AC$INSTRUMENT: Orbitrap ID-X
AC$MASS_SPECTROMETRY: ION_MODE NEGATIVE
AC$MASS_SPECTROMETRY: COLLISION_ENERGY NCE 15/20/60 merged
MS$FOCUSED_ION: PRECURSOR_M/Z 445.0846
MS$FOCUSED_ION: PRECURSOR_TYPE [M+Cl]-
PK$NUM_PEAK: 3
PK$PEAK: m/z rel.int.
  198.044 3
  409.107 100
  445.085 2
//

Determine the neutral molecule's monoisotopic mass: 410.1146. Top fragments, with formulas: 409.107 C21H18ClN4O3-. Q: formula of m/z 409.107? C21H18ClN4O3-. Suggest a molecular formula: C21H19ClN4O3. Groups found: amide, benzene ring, aryl chloride. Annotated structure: CC(=O)Nc1cccc(C(C)=NNC(=O)c2c(-c3ccccc3Cl)noc2C)c1. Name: N-[3-(N-{[3-(2-chlorophenyl)-5-methyl-4-isoxazolyl]carbonyl}ethanehydrazonoyl)phenyl]acetamide.
